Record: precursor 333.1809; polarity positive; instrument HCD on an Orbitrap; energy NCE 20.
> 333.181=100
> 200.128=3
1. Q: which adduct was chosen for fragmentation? [M+H]+
2. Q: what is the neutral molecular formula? C18H24N2O4
3. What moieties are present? carboxylic acid, amide, pyridine, piperidine
4. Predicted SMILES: Cc1ccncc1CC(=O)N1CCC(C2CCC(C(=O)O)O2)CC1
